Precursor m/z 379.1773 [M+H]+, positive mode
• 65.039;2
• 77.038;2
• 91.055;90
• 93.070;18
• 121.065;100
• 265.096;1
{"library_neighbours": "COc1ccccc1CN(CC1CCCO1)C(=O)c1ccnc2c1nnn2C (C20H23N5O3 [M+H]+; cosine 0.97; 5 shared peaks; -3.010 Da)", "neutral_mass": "378.1692", "candidate_formulas": "C21H22N4O3 (+2.2 ppm), C18H26N4O3S (-6.7 ppm), C13H29F2N2O6P (-8.2 ppm); 88 CHNOPSFCl formulas within 10 ppm", "formula": "C21H22N4O3", "fragments": "121.065 C8H9O+; 93.070 C7H9+; 91.055 C7H7+", "smiles": "COc1ccccc1Cn1cnc2cc(C(=O)N3CC(C)(C(N)=O)C3)ccc21", "instrument": "Bruker timsTOF Pro 2", "collision_energy": "40 eV", "ccs": "200.7"}
